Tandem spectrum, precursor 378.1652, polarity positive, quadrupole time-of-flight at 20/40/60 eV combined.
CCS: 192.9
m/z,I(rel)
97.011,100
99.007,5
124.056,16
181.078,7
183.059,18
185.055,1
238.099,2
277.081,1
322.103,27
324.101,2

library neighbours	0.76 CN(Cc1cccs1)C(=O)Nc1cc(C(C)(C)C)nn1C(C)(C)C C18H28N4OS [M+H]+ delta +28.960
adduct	[M+H]+
candidate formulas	C10H27N5O8S (-0.3 ppm), C19H24FN3O2S (+1.6 ppm), C16H23ClF3N5 (-3.9 ppm), C10H24FN5O9 (+5.6 ppm), C24H24ClNO (+8.7 ppm); 94 CHNOPSFCl formulas within 10 ppm
formula	C19H24FN3O2S
smiles	CC(C)(C)N(CC(=O)NCc1cccs1)CC(=O)Nc1ccc(F)cc1
